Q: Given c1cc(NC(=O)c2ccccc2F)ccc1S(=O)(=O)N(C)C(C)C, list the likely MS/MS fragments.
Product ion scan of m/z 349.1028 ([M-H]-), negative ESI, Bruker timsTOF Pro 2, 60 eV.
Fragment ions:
Strong (30-100%):
75.0239 [C6H3-] 95.0300 [C6H4F-]
Medium (5-30%):
117.0214 [C7H3NO-] 118.0296 [C7H4NO-] 134.0246 193.0532 [C13H7NO-] 213.0594
Weak (0-5%):
89.0274 [C6H3N-] 106.0300 165.0586
